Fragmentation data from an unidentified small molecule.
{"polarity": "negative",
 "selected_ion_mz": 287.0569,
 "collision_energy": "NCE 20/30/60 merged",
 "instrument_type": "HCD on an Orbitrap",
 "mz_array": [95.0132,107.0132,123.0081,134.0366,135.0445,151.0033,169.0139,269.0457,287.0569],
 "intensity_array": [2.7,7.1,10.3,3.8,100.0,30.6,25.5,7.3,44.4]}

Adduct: [M-H]-. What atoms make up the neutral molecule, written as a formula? C15H12O6. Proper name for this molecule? Okanin. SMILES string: c1c(C=CC(=O)c2ccc(O)c(O)c2O)ccc(O)c1O.
